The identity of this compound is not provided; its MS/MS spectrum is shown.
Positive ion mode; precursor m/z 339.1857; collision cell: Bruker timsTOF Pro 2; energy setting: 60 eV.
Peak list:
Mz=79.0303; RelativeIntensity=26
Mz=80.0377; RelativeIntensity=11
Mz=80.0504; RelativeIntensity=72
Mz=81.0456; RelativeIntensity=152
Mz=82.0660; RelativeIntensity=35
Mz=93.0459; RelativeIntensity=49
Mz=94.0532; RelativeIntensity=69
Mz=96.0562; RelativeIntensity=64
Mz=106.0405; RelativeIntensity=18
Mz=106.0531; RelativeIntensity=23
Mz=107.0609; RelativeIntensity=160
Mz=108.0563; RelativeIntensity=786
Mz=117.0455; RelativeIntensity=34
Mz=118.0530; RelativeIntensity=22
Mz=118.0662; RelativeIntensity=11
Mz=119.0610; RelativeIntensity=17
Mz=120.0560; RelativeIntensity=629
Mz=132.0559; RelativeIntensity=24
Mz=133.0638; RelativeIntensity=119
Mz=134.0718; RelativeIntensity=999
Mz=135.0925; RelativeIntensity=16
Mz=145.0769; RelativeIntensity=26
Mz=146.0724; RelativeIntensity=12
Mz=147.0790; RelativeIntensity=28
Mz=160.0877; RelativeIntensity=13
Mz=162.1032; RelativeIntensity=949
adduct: [M+H]+
formula: C16H26N4O2S
smiles: CS(=O)(=O)C1CCCCC1NC1CCCN(c2cccnn2)C1
